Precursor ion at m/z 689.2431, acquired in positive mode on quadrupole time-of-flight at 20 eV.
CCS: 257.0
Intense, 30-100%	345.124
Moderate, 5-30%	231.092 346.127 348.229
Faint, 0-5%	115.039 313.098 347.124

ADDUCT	[2M+H]+
FORMULA	C18H17FN2O4
SMILES	C(=O)(Nc1cccc(F)c1)c1cccc(NC(=O)CCC(=O)OC)c1
